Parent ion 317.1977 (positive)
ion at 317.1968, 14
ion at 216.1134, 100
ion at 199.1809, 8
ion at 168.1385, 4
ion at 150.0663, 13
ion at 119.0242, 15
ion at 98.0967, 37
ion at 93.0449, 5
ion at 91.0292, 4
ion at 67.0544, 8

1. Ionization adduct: [M+H]+
2. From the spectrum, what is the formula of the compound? C17H24N4O2
3. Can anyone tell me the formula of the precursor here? C17H25N4O2+
4. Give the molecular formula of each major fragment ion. 216.1134 C12H14N3O+, 199.1809 C11H23N2O+, 150.0663 C7H8N3O+, 119.0242 C6H3N2O+, 98.0967 C6H12N+, 93.0449 C5H5N2+, 91.0292 C5H3N2+, 67.0544 C5H7+
5. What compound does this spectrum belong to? 5-cyano-N-[(1R,2S)-2-(3-methoxypyrrolidin-1-yl)cyclopentyl]-N-methyl-1H-pyrrole-2-carboxamide
6. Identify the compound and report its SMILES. COC1CCN(C2CCCC2N(C)C(=O)c2ccc(C#N)[nH]2)C1
7. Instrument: Bruker timsTOF Pro 2
8. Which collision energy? stepped 20/40/60 eV
9. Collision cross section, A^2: 179.3
